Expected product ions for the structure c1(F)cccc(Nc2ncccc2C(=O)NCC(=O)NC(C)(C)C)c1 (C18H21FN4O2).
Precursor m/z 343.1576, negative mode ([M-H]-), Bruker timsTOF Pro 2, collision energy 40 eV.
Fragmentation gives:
Big peaks, > 30 %: 187.0679 [C11H8FN2-]
Mid-size peaks, 5–30 %: 93.0465, 103.0306 [C6H3N2-], 127.0879 [C6H11N2O-], 155.0831 [C7H11N2O2-], 185.0525 [C11H6FN2-], 226.0791 [C13H9FN3-], 244.0896 [C13H11FN3O-]
Small peaks, ≤ 5 %: 110.0410 [C6H5FN-], 133.0401 [C7H5N2O-], 160.0568, 215.0625 [C12H8FN2O-]
